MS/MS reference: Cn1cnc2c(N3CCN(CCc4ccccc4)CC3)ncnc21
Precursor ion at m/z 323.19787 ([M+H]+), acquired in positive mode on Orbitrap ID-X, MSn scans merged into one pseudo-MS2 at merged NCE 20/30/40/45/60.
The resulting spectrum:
         m/e           RA   assignment
======================================
    42.03385            4       C2H4N+
    44.04946           10       C2H6N+
    51.02290            5        C4H3+
    54.03379            5       C3H4N+
    79.02892            9
    81.04459           15      C4H5N2+
   105.06960           10        C8H9+
   106.03980           10
   108.05545            5
   122.07112            5
   133.05070           30      C6H5N4+
   135.06632            5      C6H7N4+
   149.08202           51
   176.09293          100     C8H10N5+
   202.10863           27    C10H12N5+
   323.19737           32    C18H23N6+
